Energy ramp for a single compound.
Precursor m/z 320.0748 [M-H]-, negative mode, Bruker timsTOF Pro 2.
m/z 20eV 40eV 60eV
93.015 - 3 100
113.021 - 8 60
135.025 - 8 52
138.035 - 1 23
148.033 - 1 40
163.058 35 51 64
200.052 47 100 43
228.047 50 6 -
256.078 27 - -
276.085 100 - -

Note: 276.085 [C15H12F2NO2-] is the top peak at low CE, replaced by 93.015 [C6H2F-] once the energy is high.
Which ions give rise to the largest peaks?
276.085 C15H12F2NO2-, 256.078 C15H11FNO2-, 113.021 C6H3F2-, 93.015 C6H2F-
Anyone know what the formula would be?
C16H13F2NO4
Top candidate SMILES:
O=C(O)c1coc(C(=O)NC2(c3ccc(F)cc3F)CCC2)c1
Structure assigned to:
5-{[1-(2,4-difluorophenyl)cyclobutyl]carbamoyl}furan-3-carboxylic acid
